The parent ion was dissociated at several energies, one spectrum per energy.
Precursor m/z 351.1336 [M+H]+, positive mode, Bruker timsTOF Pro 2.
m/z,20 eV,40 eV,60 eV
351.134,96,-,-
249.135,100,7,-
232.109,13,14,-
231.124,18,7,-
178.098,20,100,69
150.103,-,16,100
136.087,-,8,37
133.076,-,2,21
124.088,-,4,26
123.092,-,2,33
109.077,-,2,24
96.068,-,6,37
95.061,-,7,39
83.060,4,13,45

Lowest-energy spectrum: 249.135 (C12H17N4O2+) on top. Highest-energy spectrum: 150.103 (C8H12N3+) on top.
Formula	C15H19ClN6O2
Smiles	Cn1ccnc1C1NC(=O)CCC1NC(=O)CCn1cc(Cl)cn1
Name	3-(4-chloro-1H-pyrazol-1-yl)-N-[(2R,3R)-2-(1-methyl-1H-imidazol-2-yl)-6-oxopiperidin-3-yl]propanamide
